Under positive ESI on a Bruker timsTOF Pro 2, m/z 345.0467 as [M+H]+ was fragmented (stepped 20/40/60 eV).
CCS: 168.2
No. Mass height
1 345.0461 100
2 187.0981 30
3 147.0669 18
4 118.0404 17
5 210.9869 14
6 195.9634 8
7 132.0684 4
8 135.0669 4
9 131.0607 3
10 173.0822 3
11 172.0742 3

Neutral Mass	344.0385
Precursor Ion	C14H14BrN6+
Fragments	187.0981 C10H11N4+, 147.0669 C7H7N4+, 118.0404 C6H4N3+
Formula	C14H13BrN6
Rdbe	11
Groups	aniline nitrogen; pyrrolidine; pyrimidine; aryl bromide
Smiles	C1(c2ncc(Br)cn2)CCCN1c1ncnc2[nH]ccc12
